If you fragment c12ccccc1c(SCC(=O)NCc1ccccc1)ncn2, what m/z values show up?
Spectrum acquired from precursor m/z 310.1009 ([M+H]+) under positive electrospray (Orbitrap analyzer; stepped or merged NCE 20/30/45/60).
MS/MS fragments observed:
310.1009[100]
203.0274[34]
177.0481[38]
175.0323[25]
163.0323[18]
162.0244[2]
147.0551[4]
146.0712[3]
144.0680[46]
135.0262[2]
131.0602[6]
129.0444[11]
107.0489[5]
91.0540[51]
79.0539[3]
54.0337[3]
